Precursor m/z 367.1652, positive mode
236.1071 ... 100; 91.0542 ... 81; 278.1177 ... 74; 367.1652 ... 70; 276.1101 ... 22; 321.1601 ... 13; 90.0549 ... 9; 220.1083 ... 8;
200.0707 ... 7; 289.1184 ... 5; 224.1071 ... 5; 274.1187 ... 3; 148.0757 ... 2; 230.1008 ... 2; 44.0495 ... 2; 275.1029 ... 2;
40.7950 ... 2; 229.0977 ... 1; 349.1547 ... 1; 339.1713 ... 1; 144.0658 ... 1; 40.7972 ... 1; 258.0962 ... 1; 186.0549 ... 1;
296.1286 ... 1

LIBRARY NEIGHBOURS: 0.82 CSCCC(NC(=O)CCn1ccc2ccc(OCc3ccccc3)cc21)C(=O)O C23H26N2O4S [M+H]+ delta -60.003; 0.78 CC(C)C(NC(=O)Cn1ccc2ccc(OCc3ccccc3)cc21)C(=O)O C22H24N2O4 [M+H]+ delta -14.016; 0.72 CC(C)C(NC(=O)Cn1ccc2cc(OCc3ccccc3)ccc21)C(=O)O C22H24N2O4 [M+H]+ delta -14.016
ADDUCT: [M+H]+
FORMULA: C21H22N2O4
FRAGMENTS: 278.1177 C18H16NO2+; 236.1071 C16H14NO+; 91.0542 C7H7+
DIAGNOSTIC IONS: 91.0542 = benzyl/tropylium
SMILES: c1ccc(COc2ccc3ccn(CCC(=O)NC(C)C(=O)O)c3c2)cc1
INSTRUMENT: Orbitrap ID-X
COLLISION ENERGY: NCE 20
